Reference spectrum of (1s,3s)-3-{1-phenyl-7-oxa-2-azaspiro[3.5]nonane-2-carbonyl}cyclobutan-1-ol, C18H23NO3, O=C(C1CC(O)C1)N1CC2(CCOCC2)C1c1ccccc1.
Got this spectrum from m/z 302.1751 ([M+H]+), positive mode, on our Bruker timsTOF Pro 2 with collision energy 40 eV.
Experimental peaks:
110.061 : 100 (C6H8NO+)
91.055 : 35 (C7H7+)
141.071 : 34 (C11H9+)
143.086 : 28 (C11H11+)
128.064 : 22 (C10H8+)
129.071 : 18 (C10H9+)
154.078 : 18 (C12H10+)
81.034 : 17 (C5H5O+)
117.070 : 15 (C9H9+)
99.045 : 15 (C5H7O2+)
131.087 : 10 (C10H11+)
115.056 : 9 (C9H7+)
CCS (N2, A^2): 172.4
